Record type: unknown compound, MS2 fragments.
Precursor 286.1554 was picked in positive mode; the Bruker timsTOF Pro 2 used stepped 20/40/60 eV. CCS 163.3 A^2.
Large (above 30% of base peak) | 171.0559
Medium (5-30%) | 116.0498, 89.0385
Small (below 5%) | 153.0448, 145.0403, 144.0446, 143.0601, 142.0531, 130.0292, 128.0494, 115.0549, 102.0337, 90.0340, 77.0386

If [M+H]+ is correct, the neutral compound is 286.1554 - 1.0073 = 285.1481 Da.
Note: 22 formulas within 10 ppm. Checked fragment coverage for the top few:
C7H21FN7O2P +1.0 ppm, 89%
C16H19N3O2 +1.4 ppm, 100%
C11H20ClN7 +4.4 ppm, 85%
C9H16FN9O +6.8 ppm, 90%
Most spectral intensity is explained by C16H19N3O2; it sits at +1.4 ppm with RDBE 9.
Interpreting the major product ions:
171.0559 C10H7N2O+, loss of C6H13NO
144.0446 C9H6NO+, loss of C7H14N2O
130.0292 C8H4NO+, loss of C8H16N2O
116.0498 C8H6N+, loss of C8H14N2O2
89.0385 C7H5+, loss of C9H15N3O2
Putative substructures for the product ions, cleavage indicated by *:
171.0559 *C(=O)c1ccccc1-n1cccn1
144.0446 *CCNC(=O)c1ccccc1*
130.0292 *CNC(=O)c1ccccc1*
Identified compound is N-[2-(oxolan-2-yl)ethyl]-2-(1H-pyrazol-1-yl)benzamide; C16H19N3O2; O=C(NCCC1CCCO1)c1ccccc1-n1cccn1
